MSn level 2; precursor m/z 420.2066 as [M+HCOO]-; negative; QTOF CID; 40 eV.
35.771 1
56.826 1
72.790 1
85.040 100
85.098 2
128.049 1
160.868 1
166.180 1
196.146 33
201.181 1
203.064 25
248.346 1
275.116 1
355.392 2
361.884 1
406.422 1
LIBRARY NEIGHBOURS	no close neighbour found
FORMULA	C19H26FN5O2
PRECURSOR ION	C20H27FN5O4-
SMILES	Cc1cc(-c2noc(C(C)NC(=O)NCC3CCN(C)CC3)n2)ccc1F
